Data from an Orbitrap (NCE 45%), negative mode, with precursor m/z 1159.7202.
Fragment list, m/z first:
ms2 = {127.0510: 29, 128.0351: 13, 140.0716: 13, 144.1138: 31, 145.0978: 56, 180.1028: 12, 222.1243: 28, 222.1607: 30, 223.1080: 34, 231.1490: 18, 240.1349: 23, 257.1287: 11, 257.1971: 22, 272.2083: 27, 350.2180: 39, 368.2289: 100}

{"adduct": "[M-H]-", "neutral_mass": "1160.7281", "precursor_ion": "C55H95N14O13-", "fragments": "257.1287 C15H17N2O2-; 240.1349 C11H18N3O3-; 145.0978 C6H13N2O2-; 144.1138 C6H14N3O-", "formula": "C55H96N14O13", "groups": "carboxylic acid, amide, primary amine, benzene ring", "smiles": "CCC(C)C(NC(=O)C(CCC(=O)O)NC(=O)C(NC(=O)C(CCC(N)=O)NC(=O)C(N)CCCCN)C(C)CC)C(=O)NC(CCCCN)C(=O)NC(CCCCN)C(=O)NC(Cc1ccccc1)C(=O)NC(CCCCN)C(=O)O", "name": "Gap19"}
